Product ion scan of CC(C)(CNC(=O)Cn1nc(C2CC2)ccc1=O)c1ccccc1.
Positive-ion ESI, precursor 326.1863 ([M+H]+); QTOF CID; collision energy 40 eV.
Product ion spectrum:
149.0719 | 100 [C8H9N2O+]
121.0528 | 19 [C7H7NO+]
177.0665 | 8 [C9H9N2O2+]
93.0576 | 4 [C6H7N+]
92.0513 | 3 [C6H6N+]
91.0546 | 3
120.0446 | 3 [C7H6NO+]
94.0650 | 2 [C6H8N+]
